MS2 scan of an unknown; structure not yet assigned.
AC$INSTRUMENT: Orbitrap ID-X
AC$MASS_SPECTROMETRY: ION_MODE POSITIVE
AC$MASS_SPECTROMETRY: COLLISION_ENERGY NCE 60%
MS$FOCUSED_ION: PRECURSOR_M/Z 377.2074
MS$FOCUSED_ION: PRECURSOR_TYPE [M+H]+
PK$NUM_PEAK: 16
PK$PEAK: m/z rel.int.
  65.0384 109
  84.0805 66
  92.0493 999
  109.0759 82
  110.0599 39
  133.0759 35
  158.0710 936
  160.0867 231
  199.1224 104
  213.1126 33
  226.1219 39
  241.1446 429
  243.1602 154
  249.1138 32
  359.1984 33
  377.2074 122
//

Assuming [M+H]+, subtracting the adduct gives 377.2074 - 1.0073 = 376.2001 Da for the neutral.
Searched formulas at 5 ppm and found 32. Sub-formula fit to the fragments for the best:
C13H28N8O3S -1.0 ppm, 61%
C21H24N6O -2.8 ppm, 100%
C13H26ClFN10 -3.5 ppm, 59%
C13H25FN8O4 +4.9 ppm, 59%
Taking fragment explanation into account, C21H24N6O ranks highest (-2.8 ppm; RDBE 13).
Assigned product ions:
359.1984 C21H23N6+, loss of water (H2O)
243.1602 C14H19N4+, loss of C7H6N2O
241.1446 C14H17N4+, loss of C7H8N2O
160.0867 C9H10N3+, loss of C12H15N3O
158.0710 C9H8N3+, loss of C12H17N3O
109.0759 C6H9N2+, loss of C15H16N4O
92.0493 C6H6N+, loss of C15H19N5O
84.0805 C5H10N+, loss of C16H15N5O; tetrahydropyridinium (piperidine type)
65.0384 C5H5+, loss of C16H20N6O
Putative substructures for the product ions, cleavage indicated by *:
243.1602 *c1nc(N2CCCCC2)c2c(C)cc(C)nc2n1
241.1446 *c1nc(N2CCCCC2)c2c(C)cc(C)nc2n1
160.0867 *c1nc(*)c2c(C)cc(C)nc2n1
158.0710 *c1nc(*)c2c(C)cc(C)nc2n1
The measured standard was 5,7-DIMETHYL-4-(PIPERIDIN-1-YL)-N-[(PYRIDIN-3-YL)METHYL]PYRIDO[2,3-D]PYRIMIDINE-2-CARBOXAMIDE (C21H24N6O), SMILES Cc1cc(C)c2c(N3CCCCC3)nc(C(=O)NCc3cccnc3)nc2n1.
